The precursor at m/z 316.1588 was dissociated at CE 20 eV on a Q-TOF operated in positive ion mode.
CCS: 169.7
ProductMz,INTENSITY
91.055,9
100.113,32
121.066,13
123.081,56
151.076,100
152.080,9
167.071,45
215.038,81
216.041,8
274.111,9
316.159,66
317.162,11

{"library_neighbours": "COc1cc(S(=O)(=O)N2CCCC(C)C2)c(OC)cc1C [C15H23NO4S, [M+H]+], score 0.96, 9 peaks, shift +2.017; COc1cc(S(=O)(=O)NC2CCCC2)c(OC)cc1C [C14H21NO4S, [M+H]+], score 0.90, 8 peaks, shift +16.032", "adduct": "[M+H]+", "candidate_formulas": "C12H26FNO5S (-0.2 ppm), C16H21N5S (-0.8 ppm), C15H25NO4S (+3.5 ppm), C15H26ClN3S (-6.6 ppm), C12H21N5O5 (-8.7 ppm); 30 CHNOPSFCl formulas within 10 ppm", "formula": "C15H25NO4S", "smiles": "c1(OC)cc(S(=O)(=O)N(CCC)CCC)c(OC)cc1C"}
